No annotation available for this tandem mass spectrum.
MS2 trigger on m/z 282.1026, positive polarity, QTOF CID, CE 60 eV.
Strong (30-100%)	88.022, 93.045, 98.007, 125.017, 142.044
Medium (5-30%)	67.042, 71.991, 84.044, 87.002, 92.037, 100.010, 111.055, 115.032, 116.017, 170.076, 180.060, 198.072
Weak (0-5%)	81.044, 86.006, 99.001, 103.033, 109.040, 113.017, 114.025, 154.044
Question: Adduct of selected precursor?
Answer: [M+H]+
Question: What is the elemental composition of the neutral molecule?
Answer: C11H15N5O2S
Question: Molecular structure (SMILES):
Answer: CCc1nsc(N2CC(O)CC2c2nc(C)no2)n1
Question: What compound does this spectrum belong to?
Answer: (3R,5R)-1-(3-ethyl-1,2,4-thiadiazol-5-yl)-5-(3-methyl-1,2,4-oxadiazol-5-yl)pyrrolidin-3-ol
